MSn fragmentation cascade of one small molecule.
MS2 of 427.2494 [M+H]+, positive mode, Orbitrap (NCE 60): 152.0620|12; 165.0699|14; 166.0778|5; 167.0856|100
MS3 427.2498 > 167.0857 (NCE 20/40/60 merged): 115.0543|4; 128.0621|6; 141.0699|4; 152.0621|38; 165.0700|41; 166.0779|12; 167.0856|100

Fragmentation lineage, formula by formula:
C27H31N4O+ -(C14H20N4O)-> C13H11+
Q: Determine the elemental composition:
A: C27H30N4O
Q: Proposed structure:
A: O=c1[nH]c2ccccc2n1CCCN1CCN(C(c2ccccc2)c2ccccc2)CC1
Q: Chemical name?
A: oxatomide
